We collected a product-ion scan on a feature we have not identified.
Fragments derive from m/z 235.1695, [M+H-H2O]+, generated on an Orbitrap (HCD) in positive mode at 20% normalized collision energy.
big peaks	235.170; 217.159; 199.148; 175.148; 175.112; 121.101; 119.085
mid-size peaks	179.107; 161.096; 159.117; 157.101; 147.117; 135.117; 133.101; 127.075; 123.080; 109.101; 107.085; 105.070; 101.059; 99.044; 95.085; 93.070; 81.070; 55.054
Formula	C15H24O3
Smiles	C=C(C=CC(CCC(=O)O)C(C)C)CCC(C)=O
Name	(4S)-7-methylidene-10-oxo-4-(propan-2-yl)undec-5-enoic acid
